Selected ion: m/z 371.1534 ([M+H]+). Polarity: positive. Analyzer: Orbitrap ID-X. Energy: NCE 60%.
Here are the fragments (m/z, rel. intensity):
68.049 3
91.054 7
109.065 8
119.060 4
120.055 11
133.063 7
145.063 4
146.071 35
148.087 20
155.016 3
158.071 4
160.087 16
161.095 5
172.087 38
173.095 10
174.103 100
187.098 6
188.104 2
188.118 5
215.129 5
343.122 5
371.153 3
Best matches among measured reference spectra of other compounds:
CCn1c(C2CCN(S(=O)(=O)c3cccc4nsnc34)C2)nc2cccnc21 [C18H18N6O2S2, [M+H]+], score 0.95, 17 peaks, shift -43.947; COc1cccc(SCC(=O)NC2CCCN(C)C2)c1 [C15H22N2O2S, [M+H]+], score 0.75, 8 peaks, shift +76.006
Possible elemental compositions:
C18H24ClFN2O3 (+0.5 ppm), C19H22N4O2S (-0.6 ppm), C12H19FN10OS (+3.6 ppm), C16H23FN4O3S (-3.7 ppm), C13H24ClF5N2O2 (+4.0 ppm); 41 CHNOPSFCl formulas within 5 ppm
Formula:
C19H22N4O2S
Can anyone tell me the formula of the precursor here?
C19H23N4O2S+
Assigned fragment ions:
174.103 C10H12N3+; 172.087 C10H10N3+; 160.087 C9H10N3+; 148.087 C8H10N3+; 146.071 C8H8N3+
Predicted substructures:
sulfonamide, benzene ring, pyridine, pyrrolidine, imidazole
Common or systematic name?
3-{3-ETHYL-3H-IMIDAZO[4,5-B]PYRIDIN-2-YL}-1-(3-METHYLBENZENESULFONYL)PYRROLIDINE
Q: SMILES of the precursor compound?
CCn1c(C2CCN(S(=O)(=O)c3cccc(C)c3)C2)nc2cccnc21
